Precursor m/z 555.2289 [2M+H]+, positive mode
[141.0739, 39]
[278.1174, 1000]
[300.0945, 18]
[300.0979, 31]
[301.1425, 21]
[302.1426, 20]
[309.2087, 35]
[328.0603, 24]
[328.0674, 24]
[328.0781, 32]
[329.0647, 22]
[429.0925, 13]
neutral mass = 277.1103
formula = C18H15NO2
precursor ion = C36H31N2O4+
fragments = 278.1174 C18H16NO2+
rdbe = 12
instrument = Bruker timsTOF Pro 2
collision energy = 20 eV
